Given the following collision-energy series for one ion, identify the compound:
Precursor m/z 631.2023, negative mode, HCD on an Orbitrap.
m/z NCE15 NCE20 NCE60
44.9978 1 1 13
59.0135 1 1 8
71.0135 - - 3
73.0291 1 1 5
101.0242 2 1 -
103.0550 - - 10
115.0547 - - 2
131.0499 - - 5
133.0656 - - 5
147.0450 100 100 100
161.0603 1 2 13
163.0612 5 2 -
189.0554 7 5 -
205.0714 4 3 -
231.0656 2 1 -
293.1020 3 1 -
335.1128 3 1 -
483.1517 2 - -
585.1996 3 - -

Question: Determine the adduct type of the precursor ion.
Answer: [M+HCOO]-
Question: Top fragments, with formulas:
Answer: 161.0603 C10H9O2-, 147.0450 C9H7O2-, 44.9978 CHO2-
Question: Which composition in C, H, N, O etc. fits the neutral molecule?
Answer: C30H34O12
Question: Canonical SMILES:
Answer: CC1OC(OCC2OC(OC(=O)C=Cc3ccccc3)C(O)C(O)C2O)C(O)C(OC(=O)C=Cc2ccccc2)C1O
